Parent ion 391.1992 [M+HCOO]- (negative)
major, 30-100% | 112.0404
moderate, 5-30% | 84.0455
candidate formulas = C18H26N4O3 (+1.5 ppm), C15H30ClF3N2O (+3.2 ppm), C14H30F3N2O2P (+3.7 ppm), C12H28F2N4O5 (-5.1 ppm), C13H26F4N4O2 (+5.2 ppm); 28 CHNOPSFCl formulas within 10 ppm
formula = C18H26N4O3
groups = amide; lactam; nitrile
smiles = CNC(=O)C1CC(=O)N(C2CN(C(=O)CC3(C#N)CCCCC3)C2)C1
instrument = Bruker timsTOF Pro 2
collision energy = 60 eV
ccs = 193.6
